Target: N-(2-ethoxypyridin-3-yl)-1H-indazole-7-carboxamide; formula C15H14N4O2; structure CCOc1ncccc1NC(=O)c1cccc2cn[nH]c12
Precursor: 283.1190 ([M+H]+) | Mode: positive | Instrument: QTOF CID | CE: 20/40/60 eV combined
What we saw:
90.0340:34 117.0450:33 144.0558:4 145.0403:100 155.0611:9 173.0717:13 237.0773:17 255.0883:4 283.1190:10
CCS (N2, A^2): 163.0
